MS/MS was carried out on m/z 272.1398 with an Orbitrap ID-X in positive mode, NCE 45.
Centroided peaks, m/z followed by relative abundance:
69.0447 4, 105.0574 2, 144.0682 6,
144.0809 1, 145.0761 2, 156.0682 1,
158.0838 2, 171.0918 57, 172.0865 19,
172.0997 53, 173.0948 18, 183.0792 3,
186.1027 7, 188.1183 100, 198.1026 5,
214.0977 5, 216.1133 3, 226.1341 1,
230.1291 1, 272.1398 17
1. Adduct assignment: [M+H]+
2. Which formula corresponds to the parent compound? C15H17N3O2
3. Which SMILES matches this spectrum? CC(NC(=O)C1(O)CC1)c1ccc(-n2ccnc2)cc1
